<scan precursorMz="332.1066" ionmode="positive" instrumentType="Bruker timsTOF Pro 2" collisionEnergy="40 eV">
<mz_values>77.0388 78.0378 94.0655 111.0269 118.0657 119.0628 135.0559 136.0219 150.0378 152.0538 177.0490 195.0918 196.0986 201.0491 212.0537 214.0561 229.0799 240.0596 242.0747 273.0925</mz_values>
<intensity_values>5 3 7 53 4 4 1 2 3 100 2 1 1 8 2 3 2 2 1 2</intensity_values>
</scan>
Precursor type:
[M+H]+
Candidate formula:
C16H17N3O3S
Output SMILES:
Cc1nc2c(s1)C(N(C)C(=O)c1cccc(C(=O)O)n1)CCC2
